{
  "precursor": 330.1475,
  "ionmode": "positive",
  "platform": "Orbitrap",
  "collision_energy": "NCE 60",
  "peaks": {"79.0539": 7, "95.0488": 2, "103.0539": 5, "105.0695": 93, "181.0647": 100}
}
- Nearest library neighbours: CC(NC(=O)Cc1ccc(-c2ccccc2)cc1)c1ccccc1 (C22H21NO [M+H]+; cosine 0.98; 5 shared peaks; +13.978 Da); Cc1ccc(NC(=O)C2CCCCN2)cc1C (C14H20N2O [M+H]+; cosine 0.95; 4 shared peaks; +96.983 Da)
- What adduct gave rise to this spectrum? [M+H]+
- Based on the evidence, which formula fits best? C22H19NO2
- Assign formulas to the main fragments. 181.0647 C13H9O+, 105.0695 C8H9+, 103.0539 C8H7+, 79.0539 C6H7+
- Report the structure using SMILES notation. CC(NC(=O)C1c2ccccc2Oc2ccccc21)c1ccccc1
- Compound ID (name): N-(1-phenylethyl)-9H-xanthene-9-carboxamide
